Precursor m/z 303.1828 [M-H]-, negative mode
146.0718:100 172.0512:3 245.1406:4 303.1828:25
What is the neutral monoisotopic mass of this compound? 304.1899
Which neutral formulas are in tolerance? C16H24N4O2 (+0.5 ppm), C11H25ClN8 (+3.3 ppm), C11H24F4N4O (+4.8 ppm); 8 CHNOPSFCl formulas within 5 ppm
Elemental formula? C16H24N4O2
What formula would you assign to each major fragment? 245.1406 C13H17N4O-; 146.0718 C8H8N3-
Proposed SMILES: CCCN(CC(C)(C)O)C(=O)Nc1ccn2cc(C)nc2c1
Instrument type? Orbitrap ID-X
Which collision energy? NCE 20
